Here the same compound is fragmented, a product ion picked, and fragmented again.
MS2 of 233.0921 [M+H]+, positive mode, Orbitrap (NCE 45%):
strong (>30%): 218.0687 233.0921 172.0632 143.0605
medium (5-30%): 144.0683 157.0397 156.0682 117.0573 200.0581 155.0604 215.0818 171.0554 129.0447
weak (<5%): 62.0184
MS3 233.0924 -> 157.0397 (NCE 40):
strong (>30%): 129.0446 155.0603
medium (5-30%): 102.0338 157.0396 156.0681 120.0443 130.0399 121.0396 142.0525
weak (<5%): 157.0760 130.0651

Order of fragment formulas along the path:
C12H13N2O3+ -(C3H8O2)-> C9H5N2O+
1. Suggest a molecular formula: C12H12N2O3
2. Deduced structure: COc1ccc(C)cc1-n1ccc(C(=O)O)n1
